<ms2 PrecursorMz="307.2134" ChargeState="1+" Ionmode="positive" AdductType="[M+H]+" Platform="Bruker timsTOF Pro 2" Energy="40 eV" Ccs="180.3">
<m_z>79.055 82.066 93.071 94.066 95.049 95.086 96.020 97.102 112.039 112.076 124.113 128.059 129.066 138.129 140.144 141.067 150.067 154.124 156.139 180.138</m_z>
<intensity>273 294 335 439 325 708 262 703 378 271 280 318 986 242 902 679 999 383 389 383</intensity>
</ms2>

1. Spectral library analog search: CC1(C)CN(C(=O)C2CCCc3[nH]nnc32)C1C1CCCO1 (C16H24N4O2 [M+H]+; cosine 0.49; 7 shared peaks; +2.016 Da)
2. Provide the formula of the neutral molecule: C16H26N4O2
3. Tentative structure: O=C(c1cn(CC2CC2)nn1)N(CCO)CC1CCCCC1
